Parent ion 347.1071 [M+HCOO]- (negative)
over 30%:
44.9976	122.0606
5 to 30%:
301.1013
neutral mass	302.1089
candidate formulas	C16H18N2O2S (0.0 ppm), C13H16F2N2O4 (+3.6 ppm), C9H21ClFN4O2P (+4.7 ppm); 23 CHNOPSFCl formulas within 5 ppm
formula	C16H18N2O2S
fragments	301.1013 C16H17N2O2S-; 122.0606 C7H8NO-
smiles	COc1cccc(NC(=O)NCC2(c3cccs3)CC2)c1
instrument	Orbitrap ID-X
collision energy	20% (normalized)
